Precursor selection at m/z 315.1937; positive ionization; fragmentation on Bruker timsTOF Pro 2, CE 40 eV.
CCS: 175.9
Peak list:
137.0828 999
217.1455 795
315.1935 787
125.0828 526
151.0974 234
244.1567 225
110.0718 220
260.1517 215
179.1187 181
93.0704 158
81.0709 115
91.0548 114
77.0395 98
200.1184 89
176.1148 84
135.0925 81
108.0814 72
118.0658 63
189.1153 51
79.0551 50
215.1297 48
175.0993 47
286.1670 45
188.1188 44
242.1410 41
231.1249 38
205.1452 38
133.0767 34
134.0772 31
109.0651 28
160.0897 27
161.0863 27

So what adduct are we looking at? [M+H]+
Molecular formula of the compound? C16H22N6O
Index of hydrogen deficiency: 9
Structure, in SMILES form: CCc1nnc(C23CCCC2CN(c2nnc(C)c(C)n2)C3)o1
